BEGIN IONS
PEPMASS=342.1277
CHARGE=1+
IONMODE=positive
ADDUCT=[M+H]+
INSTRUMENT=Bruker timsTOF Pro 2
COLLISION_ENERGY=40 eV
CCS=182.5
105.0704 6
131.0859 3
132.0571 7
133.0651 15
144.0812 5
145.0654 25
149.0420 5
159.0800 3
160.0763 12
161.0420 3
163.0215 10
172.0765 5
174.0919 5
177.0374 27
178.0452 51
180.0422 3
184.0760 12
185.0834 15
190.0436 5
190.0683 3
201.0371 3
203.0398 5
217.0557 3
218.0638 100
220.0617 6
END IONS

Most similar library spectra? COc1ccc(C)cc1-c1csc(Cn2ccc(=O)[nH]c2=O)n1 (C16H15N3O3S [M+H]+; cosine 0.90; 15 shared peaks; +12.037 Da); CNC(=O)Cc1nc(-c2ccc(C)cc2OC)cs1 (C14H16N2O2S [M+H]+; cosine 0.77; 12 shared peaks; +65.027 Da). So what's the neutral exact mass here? 341.1198. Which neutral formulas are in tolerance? C9H19F4N3O6 (-1.7 ppm), C18H19N3O2S (+1.8 ppm), C10H15N9O5 (+2.4 ppm), C20H17F2NO2 (-6.8 ppm); 64 CHNOPSFCl formulas within 10 ppm. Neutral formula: C18H19N3O2S. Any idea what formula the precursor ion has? C18H20N3O2S+. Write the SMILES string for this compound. COc1ccc(C)cc1-c1csc(Cn2c(C)cc(C)nc2=O)n1.
